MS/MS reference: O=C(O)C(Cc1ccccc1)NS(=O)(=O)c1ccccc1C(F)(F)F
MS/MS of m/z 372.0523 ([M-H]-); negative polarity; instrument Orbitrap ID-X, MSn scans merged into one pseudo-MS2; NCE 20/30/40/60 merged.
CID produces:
m/z 68.995 (I 29)
m/z 77.965 (I 33)
m/z 78.973 (I 4)
m/z 100.019 (I 5)
m/z 120.025 (I 6)
m/z 140.031 (I 2)
m/z 145.026 (I 100)
m/z 160.037 (I 25)
m/z 208.988 (I 7)
m/z 223.999 (I 41)
